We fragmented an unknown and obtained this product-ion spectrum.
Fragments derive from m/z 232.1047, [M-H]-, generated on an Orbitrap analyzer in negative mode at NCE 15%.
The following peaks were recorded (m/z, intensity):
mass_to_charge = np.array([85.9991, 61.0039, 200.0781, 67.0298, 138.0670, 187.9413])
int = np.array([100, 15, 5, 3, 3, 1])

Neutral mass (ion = [M-H]-): 232.1047 + 1.0073 = 233.1120 Da.
A 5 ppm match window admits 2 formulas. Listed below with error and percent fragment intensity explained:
C7H15N5O4 -1.8 ppm, 99%
C8H16FN5S +4.0 ppm, 2%
The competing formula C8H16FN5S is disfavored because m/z 85.9991, explained by C7H15N5O4 as CN3O2-, is not a subformula ion of it.
Going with C7H15N5O4 here - most fragments fit it, -1.8 ppm off, RDBE 3.
Fragment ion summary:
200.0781 C6H10N5O3-, loss of methanol (CH4O)
85.9991 CN3O2-, loss of C6H14N2O2
61.0039 HN2O2-, loss of C7H13N3O2
Annotated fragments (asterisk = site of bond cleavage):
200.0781 *C(=O)C(N)CCCN=C(N)N[N+](=O)[O-]
85.9991 *N=C(*)N[N+](=O)[O-]
61.0039 *N[N+](=O)[O-]
Assigned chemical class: Carboxylic acids and derivatives / Amino acids, peptides, and analogues
It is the C7H15N5O4 compound drawn as COC(=O)C(N)CCCN=C(N)N[N+](=O)[O-].
Stereochemistry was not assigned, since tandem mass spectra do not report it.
